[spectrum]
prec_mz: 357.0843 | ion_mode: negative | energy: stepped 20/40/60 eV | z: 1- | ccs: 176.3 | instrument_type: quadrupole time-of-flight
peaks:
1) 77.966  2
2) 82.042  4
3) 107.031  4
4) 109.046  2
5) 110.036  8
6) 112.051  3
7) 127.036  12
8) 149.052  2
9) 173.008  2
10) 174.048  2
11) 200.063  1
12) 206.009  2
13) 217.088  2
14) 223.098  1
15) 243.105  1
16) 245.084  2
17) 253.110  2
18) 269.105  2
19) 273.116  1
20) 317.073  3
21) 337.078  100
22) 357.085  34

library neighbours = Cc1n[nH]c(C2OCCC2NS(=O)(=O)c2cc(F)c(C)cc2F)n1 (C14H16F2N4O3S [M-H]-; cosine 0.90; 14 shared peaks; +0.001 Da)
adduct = [M-H]-
formula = C14H16F2N4O3S
neutral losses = FH (hydrogen fluoride) to 337.078
smiles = Cc1n[nH]c(C2OCCC2NS(=O)(=O)c2ccc(C)c(F)c2F)n1
